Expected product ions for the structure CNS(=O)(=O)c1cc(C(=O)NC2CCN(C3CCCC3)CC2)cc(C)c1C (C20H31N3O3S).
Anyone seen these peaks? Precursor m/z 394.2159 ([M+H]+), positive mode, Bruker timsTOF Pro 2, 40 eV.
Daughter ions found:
peakList <- data.frame(mass = c(84.0819, 148.0764, 150.1283, 152.1442, 166.0091, 167.0166, 195.0115, 226.0541, 243.0806, 309.1273, 326.1550, 394.2171),
  rel_int = c(25, 2, 4, 100, 2, 3, 12, 98, 2, 14, 4, 41),
  annotation = c("C5H10N+", "C9H10NO+", "C10H16N+", "C10H18N+", NA, "C8H7O2S+", "C9H7O3S+", "C10H12NO3S+", NA, "C15H21N2O3S+", "C15H24N3O3S+", "C20H32N3O3S+"))
